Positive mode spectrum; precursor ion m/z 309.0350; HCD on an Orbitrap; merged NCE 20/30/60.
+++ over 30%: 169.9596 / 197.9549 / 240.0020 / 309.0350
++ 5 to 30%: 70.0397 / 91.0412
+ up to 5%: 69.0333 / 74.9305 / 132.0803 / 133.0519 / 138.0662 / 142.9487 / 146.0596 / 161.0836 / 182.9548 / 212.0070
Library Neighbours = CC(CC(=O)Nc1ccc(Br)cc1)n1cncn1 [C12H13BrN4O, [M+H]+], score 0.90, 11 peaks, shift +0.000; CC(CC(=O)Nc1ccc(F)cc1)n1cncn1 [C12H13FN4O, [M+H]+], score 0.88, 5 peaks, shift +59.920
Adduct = [M+H]+
Formula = C12H13BrN4O
Fragments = 240.0020 C10H11BrNO+; 197.9549 C7H5BrNO+; 169.9596 C6H5BrN+
Rdbe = 8
Smiles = CC(Cn1cncn1)C(=O)Nc1ccc(Br)cc1
